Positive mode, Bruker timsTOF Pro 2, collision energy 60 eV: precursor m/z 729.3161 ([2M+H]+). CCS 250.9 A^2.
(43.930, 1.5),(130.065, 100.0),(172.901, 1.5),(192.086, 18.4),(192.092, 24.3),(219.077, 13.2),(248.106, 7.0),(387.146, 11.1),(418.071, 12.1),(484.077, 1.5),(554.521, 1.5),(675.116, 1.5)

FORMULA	C20H20N4O3
GROUPS	amide, benzene ring, indole
SMILES	CC(=O)Nc1cc(NC(C)=O)cc(C(=O)NCc2cc3ccccc3[nH]2)c1
NAME	3,5-diacetamido-N-[(1H-indol-2-yl)methyl]benzamide
